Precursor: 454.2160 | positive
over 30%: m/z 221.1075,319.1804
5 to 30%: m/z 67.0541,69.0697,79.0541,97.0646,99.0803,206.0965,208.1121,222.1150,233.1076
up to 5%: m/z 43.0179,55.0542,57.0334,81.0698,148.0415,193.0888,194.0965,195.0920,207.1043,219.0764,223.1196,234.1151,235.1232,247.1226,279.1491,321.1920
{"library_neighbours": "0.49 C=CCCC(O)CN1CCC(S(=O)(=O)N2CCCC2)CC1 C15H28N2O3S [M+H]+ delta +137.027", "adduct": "[M+H]+", "candidate_formulas": "C25H31N3O3S (+0.2 ppm), C22H29F6NO2 (-3.4 ppm), C27H32ClNO3 (+3.6 ppm); 77 CHNOPSFCl formulas within 5 ppm", "formula": "C25H31N3O3S", "precursor_ion": "C25H32N3O3S+", "fragments": "319.1804 C21H23N2O+, 221.1075 C15H13N2+, 206.0965 C15H12N+", "smiles": "O=S1(=O)CCN(Cc2cc(NCC3CCOCC3)c3[nH]c(-c4ccccc4)cc3c2)CC1", "instrument": "Orbitrap ID-X", "collision_energy": "NCE 20/30/60 merged"}
